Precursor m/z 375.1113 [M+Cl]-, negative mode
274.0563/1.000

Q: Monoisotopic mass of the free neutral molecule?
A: 340.1423
Q: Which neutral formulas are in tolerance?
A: C19H20N2O4 (-1.2 ppm), C14H21ClN6O2 (+1.3 ppm), C9H22Cl2N10 (+3.8 ppm), C19H23ClF2O (+4.0 ppm); 30 CHNOPSFCl formulas within 5 ppm
Q: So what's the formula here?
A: C19H20N2O4
Q: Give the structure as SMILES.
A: CCc1cc(C(=O)Nc2ccc3c(c2)OC2(CCCC2)O3)cc(=O)[nH]1
Q: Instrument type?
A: Orbitrap ID-X
Q: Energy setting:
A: NCE 20%
